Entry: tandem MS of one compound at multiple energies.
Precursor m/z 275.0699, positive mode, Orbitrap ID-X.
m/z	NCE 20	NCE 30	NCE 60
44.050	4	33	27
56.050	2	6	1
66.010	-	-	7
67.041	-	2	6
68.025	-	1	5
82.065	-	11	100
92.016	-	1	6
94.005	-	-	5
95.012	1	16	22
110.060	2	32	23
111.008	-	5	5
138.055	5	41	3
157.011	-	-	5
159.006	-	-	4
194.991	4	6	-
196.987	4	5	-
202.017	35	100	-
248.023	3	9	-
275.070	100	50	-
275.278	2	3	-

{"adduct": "[M+H]+", "fragments": "202.017 C7H8NO4S+; 138.055 C7H8NO2+; 110.060 C6H8NO+; 95.012 C5H3O2+; 44.050 C2H6N+", "formula": "C10H14N2O5S", "smiles": "CN(C)S(=O)(=O)c1ccc(C(=O)N2CC(O)C2)o1"}
